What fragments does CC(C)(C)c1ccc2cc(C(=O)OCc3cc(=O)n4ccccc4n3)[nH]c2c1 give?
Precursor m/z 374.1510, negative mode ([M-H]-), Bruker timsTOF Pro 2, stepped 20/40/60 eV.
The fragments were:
abundant [over 30%]: m/z 330.163	374.152
less abundant [5 to 30%]: m/z 156.081	172.114	175.053	314.130
low abundance [up to 5%]: m/z 131.063	157.039	175.057	240.104	281.102
